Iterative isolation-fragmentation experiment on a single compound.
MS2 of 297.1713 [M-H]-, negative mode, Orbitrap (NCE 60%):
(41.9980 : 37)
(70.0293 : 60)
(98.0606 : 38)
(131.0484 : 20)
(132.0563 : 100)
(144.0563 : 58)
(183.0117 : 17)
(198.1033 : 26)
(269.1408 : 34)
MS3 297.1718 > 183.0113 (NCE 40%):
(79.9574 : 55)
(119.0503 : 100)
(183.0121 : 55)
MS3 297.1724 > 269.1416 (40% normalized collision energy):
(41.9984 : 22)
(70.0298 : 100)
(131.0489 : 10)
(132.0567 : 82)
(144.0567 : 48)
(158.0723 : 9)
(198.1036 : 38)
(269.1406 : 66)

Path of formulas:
C17H21N4O- -(C2H4)-> C15H17N4O-
Q: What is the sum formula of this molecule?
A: C17H22N4O
Q: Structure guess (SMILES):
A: O=C(NC1CCN(c2nc3ccccc3[nH]2)CC1)C1CCC1
